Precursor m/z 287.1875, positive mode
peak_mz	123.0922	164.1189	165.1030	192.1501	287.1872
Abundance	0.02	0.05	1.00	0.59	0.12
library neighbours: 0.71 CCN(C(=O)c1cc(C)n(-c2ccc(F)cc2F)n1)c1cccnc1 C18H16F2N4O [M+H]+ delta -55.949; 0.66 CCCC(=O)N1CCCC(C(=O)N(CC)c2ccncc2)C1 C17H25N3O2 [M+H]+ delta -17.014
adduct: [M+H]+
neutral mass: 286.1794
formula: C16H22N4O
smiles: CCN(C(=O)c1cn(C)nc1C(C)(C)C)c1ccncc1
instrument: Bruker timsTOF Pro 2
collision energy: 20 eV
